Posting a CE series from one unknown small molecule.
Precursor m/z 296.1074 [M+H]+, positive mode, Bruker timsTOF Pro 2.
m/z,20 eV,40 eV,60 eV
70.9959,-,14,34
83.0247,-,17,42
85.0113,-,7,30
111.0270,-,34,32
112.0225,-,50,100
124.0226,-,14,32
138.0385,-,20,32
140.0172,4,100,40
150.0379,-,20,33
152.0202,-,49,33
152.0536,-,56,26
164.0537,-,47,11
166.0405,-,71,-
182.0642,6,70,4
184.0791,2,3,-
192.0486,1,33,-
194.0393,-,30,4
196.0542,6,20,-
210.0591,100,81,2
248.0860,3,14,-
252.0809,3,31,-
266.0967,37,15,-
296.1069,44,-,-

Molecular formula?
C13H17N3O3S
What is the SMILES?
COCc1noc(-c2sc(C3CCCOC3)nc2C)n1
